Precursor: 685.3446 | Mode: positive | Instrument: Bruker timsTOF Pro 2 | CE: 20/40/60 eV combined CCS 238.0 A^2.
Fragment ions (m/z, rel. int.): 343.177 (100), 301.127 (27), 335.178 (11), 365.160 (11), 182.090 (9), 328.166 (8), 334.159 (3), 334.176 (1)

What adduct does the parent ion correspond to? [2M+H]+. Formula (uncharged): C18H22N4O3. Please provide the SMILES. CC(C)N1C(=O)NC2CN(C(=O)COc3ccccc3C#N)CCC21.
